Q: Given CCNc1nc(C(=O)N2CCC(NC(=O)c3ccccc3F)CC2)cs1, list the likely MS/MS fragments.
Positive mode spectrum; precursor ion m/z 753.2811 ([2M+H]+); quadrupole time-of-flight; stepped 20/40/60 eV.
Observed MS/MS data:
377.144 | 100 <C18H22FN4O2S+> / 155.028 | 19 <C6H7N2OS+> / 238.101 | 9 <C11H16N3OS+>
Collision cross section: 269.0
